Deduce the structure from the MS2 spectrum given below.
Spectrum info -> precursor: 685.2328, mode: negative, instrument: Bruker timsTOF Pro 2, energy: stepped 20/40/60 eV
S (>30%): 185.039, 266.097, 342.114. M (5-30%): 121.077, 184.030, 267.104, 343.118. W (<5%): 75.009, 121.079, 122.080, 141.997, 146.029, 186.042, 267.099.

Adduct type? [2M-H]-. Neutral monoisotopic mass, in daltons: 343.1202. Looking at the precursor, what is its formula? C28H41N6O10S2-. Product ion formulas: 185.039 C7H9N2O2S-; 121.077 C7H9N2-. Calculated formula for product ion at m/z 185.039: C7H9N2O2S-. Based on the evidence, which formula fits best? C14H21N3O5S. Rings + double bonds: 6. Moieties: carboxylic acid, methoxy, sulfonamide, pyridine, pyrrolidine. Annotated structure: COCC1(C(=O)O)CCCN1S(=O)(=O)c1ccc(N(C)C)nc1. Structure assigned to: 1-{[6-(dimethylamino)pyridin-3-yl]sulfonyl}-2-(methoxymethyl)pyrrolidine-2-carboxylic acid.
